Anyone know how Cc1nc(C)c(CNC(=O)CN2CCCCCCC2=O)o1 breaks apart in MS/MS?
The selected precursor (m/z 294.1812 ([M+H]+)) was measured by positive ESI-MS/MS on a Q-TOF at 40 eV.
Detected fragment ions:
masses = { 81.071, 83.086, 95.086, 96.082, 110.061, 112.113, 122.096, 140.108, 168.102 };
heights = { 24, 51, 27, 62, 656, 818, 23, 999, 114 };
ann = ["C6H9+", "C6H11+", "C7H11+", "C6H10N+", "C6H8NO+", "C7H14N+", "C8H12N+", "C8H14NO+", "C9H14NO2+"]
